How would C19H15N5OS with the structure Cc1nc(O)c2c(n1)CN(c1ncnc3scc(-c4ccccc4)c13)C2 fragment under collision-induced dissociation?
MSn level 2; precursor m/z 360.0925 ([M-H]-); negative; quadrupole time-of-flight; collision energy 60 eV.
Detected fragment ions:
S (>30%): 148.0525 [C7H6N3O-] 184.0229 | M (5-30%): 105.0444 120.0548 121.0425 183.0194 224.0287 [C12H6N3S-] 230.0759 | W (<5%): 159.0375 167.0668 179.0566 183.0132 198.0535 209.0154 236.0335 245.0950
Collision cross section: 187.3
